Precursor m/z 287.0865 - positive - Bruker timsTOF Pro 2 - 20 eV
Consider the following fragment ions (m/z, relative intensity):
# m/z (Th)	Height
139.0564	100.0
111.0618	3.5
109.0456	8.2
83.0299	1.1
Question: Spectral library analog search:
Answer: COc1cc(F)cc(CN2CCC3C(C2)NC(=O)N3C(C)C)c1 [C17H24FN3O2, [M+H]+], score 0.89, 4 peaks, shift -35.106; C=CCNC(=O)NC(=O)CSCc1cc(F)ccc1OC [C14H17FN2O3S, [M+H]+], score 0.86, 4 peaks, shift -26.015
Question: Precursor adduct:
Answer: [M+H]+
Question: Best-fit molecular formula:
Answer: C12H15FN2O3S
Question: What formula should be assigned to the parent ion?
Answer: C12H16FN2O3S+
Question: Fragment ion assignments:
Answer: 139.0564 C8H8FO+, 111.0618 C7H8F+, 109.0456 C7H6F+
Question: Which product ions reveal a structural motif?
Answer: 109.0456 = fluorobenzyl
Question: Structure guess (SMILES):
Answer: CNC(=O)NC(=O)CSCc1cc(F)ccc1OC
